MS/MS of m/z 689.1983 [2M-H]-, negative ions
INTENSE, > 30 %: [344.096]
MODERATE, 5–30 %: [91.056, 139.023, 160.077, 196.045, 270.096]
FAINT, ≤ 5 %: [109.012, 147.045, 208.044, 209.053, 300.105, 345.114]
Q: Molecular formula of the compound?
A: C18H19NO4S
Q: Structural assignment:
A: CN(C(=O)c1cc2c(s1)CCOC2)C(Cc1ccccc1)C(=O)O
Q: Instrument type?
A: Bruker timsTOF Pro 2
Q: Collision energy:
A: stepped 20/40/60 eV
Q: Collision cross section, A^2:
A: 246.2
